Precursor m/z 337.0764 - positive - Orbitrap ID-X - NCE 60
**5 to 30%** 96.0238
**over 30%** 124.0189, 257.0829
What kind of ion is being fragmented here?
[M+H]+
So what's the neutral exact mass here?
336.0692
Possible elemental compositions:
C10H18F2O8S (+0.2 ppm), C12H15F3N4S2 (+0.3 ppm), C14H13FN4O3S (-0.3 ppm), C7H19ClFN6O2PS (-2.7 ppm); 56 CHNOPSFCl formulas within 5 ppm
What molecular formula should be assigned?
C14H13FN4O3S
Write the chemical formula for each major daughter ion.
257.0829 C13H10FN4O+, 124.0189 C6H3FNO+, 96.0238 C5H3FN+
For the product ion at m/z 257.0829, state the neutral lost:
CH4O2S
Q: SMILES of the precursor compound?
CN1c2ccc(NC(=O)c3cncc(F)c3)cc2N(C)S1(=O)=O
